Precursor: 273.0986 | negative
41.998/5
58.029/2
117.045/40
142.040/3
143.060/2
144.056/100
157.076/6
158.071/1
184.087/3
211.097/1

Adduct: [M-H]-
Formula: C13H14N4O3
Precursor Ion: C13H13N4O3-
Smiles: C(N)(=O)CCC(Nc1ncnc2ccccc12)C(=O)O
Instrument: Orbitrap ID-X
Collision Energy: NCE 60
